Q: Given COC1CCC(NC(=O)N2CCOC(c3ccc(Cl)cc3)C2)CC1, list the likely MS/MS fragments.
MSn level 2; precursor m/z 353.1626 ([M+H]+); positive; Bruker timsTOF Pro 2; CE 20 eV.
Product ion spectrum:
# +++ (> 30 %)
353.1632 [C18H26ClN2O3+] 198.0685 [C10H13ClNO+]
# ++ (5–30 %)
321.1361 [C17H22ClN2O2+] 241.0740 [C11H14ClN2O2+] 81.0700 [C6H9+]
